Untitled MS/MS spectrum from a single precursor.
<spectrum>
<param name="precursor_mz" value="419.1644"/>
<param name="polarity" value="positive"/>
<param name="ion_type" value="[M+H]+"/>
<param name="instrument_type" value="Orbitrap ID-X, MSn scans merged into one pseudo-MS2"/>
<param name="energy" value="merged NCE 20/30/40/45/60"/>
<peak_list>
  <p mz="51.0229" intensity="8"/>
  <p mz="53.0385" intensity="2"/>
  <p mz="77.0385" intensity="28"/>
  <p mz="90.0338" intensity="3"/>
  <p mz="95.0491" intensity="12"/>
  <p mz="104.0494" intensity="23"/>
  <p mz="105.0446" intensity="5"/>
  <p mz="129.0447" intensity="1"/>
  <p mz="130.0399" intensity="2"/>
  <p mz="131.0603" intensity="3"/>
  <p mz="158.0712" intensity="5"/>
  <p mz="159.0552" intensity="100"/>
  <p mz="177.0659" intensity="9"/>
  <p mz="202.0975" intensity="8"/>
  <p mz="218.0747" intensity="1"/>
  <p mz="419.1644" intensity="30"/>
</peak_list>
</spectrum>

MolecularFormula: C22H22N6OS
Functional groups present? amide; benzene ring; pyridine; piperazine; pyrazole; thiazole
Predicted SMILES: n1c(C)csc1-c1ccc(N2CCN(C(=O)c3nn(C)c4ccccc34)CC2)nc1
Any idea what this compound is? 1-METHYL-3-{4-[5-(4-METHYL-1,3-THIAZOL-2-YL)PYRIDIN-2-YL]PIPERAZINE-1-CARBONYL}-1H-INDAZOLE
